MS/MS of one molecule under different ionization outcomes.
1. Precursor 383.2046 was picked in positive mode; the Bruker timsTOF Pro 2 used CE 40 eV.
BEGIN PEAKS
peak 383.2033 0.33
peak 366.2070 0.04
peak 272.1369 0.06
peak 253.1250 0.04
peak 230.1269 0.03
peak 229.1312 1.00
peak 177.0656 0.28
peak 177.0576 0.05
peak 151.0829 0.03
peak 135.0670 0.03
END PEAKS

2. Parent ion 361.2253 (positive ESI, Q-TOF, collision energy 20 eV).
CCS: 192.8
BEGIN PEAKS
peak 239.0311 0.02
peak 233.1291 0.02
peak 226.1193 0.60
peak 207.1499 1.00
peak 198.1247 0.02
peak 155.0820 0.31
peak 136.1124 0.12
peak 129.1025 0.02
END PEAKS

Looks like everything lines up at 360.2154 from 383.2046 as [M+Na]+, 360.2180 from 361.2253 as [M+H]+ neutral.
What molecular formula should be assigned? C19H28N4O3
Major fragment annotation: from the [M+H]+ precursor, 226.1193 C10H16N3O3+, 207.1499 C12H19N2O+, 155.0820 C7H11N2O2+, 136.1124 C9H14N+
Any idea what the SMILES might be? Cc1cc(C)c(NC(=O)CN(C)C(=O)NC2CCCCNC2=O)c(C)c1
Record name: 2-{methyl[(2-oxoazepan-3-yl)carbamoyl]amino}-N-(2,4,6-trimethylphenyl)acetamide
